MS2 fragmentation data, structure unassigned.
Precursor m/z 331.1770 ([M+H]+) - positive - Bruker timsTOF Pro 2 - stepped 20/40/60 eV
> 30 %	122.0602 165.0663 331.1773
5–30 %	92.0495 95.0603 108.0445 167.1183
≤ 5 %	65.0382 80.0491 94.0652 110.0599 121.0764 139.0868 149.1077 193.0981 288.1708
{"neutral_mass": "330.1692", "formula": "C17H22N4O3", "groups": "amide, methoxy, pyridine, pyrazole", "smiles": "COc1ccncc1CNC(=O)C1CCCOC1c1cnn(C)c1"}
